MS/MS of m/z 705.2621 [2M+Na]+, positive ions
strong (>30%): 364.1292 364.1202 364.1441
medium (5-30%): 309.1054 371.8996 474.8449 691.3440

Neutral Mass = 341.1351
Formula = C16H18F3N3O2
Instrument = Bruker timsTOF Pro 2
Collision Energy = 40 eV
Ccs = 252.6
